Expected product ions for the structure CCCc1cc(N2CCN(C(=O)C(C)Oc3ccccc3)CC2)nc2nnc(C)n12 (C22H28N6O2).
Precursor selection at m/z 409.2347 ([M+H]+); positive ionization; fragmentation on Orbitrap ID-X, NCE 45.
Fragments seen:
No. | mz | abundance
1 | 188.0931 | 8
2 | 192.1245 | 16
3 | 204.1245 | 100
4 | 216.1246 | 4
5 | 217.1324 | 30
6 | 218.1403 | 65
7 | 219.0880 | 2
8 | 259.1669 | 83
9 | 261.1825 | 7
10 | 273.1463 | 4
11 | 287.1620 | 23
12 | 315.1932 | 9
13 | 409.2348 | 18
